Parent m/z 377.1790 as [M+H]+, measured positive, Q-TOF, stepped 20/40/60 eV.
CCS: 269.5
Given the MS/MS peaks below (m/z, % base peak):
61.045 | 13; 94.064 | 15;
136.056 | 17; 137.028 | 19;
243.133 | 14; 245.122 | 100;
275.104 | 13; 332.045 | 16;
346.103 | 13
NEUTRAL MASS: 376.1711
CANDIDATE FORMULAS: C19H22F2N4O2 (+1.7 ppm), C24H25ClN2 (+2.9 ppm), C19H30F2OS2 (+2.9 ppm); 88 CHNOPSFCl formulas within 10 ppm
FORMULA: C19H22F2N4O2
PRECURSOR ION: C19H23F2N4O2+
SMILES: Cn1cc(C(=O)NC2CCN(C(=O)CCc3ccccc3)C2)c(C(F)F)n1
